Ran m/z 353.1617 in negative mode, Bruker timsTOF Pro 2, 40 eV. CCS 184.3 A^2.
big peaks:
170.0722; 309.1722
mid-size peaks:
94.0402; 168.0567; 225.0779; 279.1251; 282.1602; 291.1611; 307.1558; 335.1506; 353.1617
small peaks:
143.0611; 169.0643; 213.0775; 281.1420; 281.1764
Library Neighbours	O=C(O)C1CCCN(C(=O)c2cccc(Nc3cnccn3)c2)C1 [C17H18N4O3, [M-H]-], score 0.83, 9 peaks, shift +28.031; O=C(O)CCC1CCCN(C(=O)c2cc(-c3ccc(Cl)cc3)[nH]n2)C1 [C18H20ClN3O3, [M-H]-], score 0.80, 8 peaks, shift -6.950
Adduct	[M-H]-
Formula	C19H22N4O3
Neutral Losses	CO2 (carbon dioxide) to 309.1722
Smiles	O=C(O)CCC1CCCCN1C(=O)c1cccc(Nc2cnccn2)c1
Name	3-(1-{3-[(pyrazin-2-yl)amino]benzoyl}piperidin-2-yl)propanoic acid
